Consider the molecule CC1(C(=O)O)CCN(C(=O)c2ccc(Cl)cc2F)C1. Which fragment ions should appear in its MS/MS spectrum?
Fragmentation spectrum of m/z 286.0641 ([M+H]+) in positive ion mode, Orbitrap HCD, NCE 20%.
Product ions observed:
over 30%: 156.9851 240.0585 286.0639 | 5 to 30%: 84.0807 | up to 5%: 112.0756
